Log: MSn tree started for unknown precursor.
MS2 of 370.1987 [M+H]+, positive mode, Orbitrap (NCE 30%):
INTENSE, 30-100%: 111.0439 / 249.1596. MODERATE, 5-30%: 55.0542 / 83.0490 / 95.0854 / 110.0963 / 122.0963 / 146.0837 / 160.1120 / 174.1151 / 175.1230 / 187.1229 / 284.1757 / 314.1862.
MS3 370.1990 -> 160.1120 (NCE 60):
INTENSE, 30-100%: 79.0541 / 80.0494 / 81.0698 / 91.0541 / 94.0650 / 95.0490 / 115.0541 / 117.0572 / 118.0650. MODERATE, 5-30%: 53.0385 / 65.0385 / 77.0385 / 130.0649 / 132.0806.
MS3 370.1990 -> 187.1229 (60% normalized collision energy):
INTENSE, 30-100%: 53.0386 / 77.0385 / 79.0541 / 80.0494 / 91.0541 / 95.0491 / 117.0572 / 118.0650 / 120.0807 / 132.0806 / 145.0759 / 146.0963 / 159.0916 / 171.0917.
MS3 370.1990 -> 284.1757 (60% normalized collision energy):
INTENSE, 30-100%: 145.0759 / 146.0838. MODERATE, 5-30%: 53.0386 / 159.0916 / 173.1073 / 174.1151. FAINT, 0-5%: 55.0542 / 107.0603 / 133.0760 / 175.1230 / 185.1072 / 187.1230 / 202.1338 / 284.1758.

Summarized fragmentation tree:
C18H24N7O2+ -(C7H10N6O2)-> C11H14N+
C18H24N7O2+ -(C6H9N5O2)-> C12H15N2+
formula	C18H23N7O2
smiles	O=C(NCC12CCCC1CN(c1ccc3nnnn3n1)C2)C1=CCOCC1
